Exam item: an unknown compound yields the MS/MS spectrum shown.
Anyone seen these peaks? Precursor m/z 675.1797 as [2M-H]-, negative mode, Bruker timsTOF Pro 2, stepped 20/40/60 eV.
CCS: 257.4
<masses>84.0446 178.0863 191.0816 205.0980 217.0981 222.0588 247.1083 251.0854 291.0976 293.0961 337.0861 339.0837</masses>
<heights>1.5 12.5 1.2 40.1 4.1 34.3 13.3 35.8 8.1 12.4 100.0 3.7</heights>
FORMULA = C15H18N2O5S
SMILES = COc1ccc(CNC(=O)C2CSCN2C(C)=O)cc1C(=O)O
